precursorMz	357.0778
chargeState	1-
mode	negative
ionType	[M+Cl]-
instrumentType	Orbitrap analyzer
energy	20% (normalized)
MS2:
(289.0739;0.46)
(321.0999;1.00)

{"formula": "C16H19ClN2O3", "fragments": "321.0999 C16H18ClN2O3-, 289.0739 C15H14ClN2O2-", "smiles": "COC(=O)c1c(NCCC(C)C)c2cccc(Cl)c2[nH]c1=O", "name": "METHYL 8-CHLORO-4-[(3-METHYLBUTYL)AMINO]-2-OXO-1,2-DIHYDROQUINOLINE-3-CARBOXYLATE"}
